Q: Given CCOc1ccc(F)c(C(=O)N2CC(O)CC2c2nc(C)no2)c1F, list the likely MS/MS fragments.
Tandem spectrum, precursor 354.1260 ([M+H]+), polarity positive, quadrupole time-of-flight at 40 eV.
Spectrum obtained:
ion at 185.041, 100; ion at 157.010, 77; ion at 129.015, 7;
ion at 123.056, 3; ion at 101.021, 3
